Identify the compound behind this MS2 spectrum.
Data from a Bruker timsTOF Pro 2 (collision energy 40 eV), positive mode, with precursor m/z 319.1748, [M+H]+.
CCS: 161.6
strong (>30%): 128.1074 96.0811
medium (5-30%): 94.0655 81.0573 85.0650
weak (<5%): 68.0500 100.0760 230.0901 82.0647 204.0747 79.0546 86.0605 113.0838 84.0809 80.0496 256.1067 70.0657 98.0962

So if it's [M+H]+, the molecule itself is 319.1748 - 1.0073 = 318.1675 Da.
Exam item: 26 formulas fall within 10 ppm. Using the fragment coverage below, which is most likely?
C10H23N8O2P -2.0 ppm, 100%
C14H21F3N4O +2.4 ppm, 99%
C12H26N6S2 +4.7 ppm, 100%
C17H20F2N4 +6.0 ppm, 100%
C14H27ClN4S +9.5 ppm, 100%
Coverage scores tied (C14H21F3N4O, C12H26N6S2); formula set to C14H21F3N4O (+2.4 ppm, RDBE 5).
How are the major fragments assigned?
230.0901 C10H11F3N3+, loss of C4H11NO
204.0747 C8H9F3N3+, loss of C6H13NO
128.1074 C7H14NO+, loss of C7H8F3N3
100.0760 C5H10NO+, loss of C9H12F3N3
96.0811 C6H10N+, loss of C8H12F3N3O
94.0655 C6H8N+, loss of C8H14F3N3O
85.0650 C5H9O+, loss of C9H13F3N4
82.0647 C5H8N+, loss of C9H14F3N3O
68.0500 C4H6N+, loss of C10H16F3N3O
Identification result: N-{[(2S,4S)-4-methoxy-1-methylpyrrolidin-2-yl]methyl}-N,4-dimethyl-6-(trifluoromethyl)pyrimidin-2-amine (C14H21F3N4O) with SMILES FC(F)(F)c1cc(C)nc(N(C)CC2CC(OC)CN2C)n1.
